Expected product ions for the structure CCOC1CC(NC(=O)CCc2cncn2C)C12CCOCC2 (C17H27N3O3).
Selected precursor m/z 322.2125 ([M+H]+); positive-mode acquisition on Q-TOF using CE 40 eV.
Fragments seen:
TALL, > 30 %: 95.060 [C5H7N2+], 137.071 [C7H9N2O+], 180.113 [C9H14N3O+]
MEDIUM, 5–30 %: 93.070 [C7H9+], 154.098 [C7H12N3O+], 250.155 [C13H20N3O2+], 276.170 [C15H22N3O2+], 322.212 [C17H28N3O3+]
